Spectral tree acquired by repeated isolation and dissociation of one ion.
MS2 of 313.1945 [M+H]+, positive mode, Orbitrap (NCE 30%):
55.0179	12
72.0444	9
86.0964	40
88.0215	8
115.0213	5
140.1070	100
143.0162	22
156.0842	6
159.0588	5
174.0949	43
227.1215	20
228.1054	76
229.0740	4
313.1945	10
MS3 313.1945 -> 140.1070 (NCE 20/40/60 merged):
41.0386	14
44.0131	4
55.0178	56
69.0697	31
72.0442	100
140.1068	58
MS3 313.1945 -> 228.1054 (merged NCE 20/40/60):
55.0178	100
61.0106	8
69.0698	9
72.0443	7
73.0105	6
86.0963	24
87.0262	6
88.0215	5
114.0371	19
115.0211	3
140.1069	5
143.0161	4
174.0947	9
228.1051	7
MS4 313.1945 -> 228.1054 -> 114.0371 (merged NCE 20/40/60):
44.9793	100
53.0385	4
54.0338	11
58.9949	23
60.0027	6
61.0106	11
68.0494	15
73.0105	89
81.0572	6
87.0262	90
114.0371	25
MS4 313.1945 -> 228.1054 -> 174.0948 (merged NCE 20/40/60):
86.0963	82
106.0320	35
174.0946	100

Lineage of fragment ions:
C16H29N2O2S+ -(C8H15NOS)-> C8H14NO+
C16H29N2O2S+ -(C5H11N)-> C11H18NO2S+ -(C6H10O2)-> C5H8NS+
C16H29N2O2S+ -(C5H11N)-> C11H18NO2S+ -(C3H2O)-> C8H16NOS+
Q: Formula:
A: C16H28N2O2S
Q: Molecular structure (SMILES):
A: C1CCC(NC(=O)CCSCCC(=O)NC2CCCC2)C1
